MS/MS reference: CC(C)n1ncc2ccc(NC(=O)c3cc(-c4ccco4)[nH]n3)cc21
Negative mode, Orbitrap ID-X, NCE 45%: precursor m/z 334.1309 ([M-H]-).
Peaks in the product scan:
|| Mass || I(rel) ||
|| 92.0137 || 100 ||
|| 133.0402 || 77 ||
|| 41.9981 || 20 ||
|| 64.0187 || 14 ||
|| 65.0140 || 13 ||
|| 44.9977 || 11 ||
|| 198.1030 || 10 ||
|| 158.0355 || 8 ||
|| 40.0188 || 7 ||
|| 68.0136 || 7 ||
|| 105.0454 || 7 ||
|| 50.0031 || 6 ||
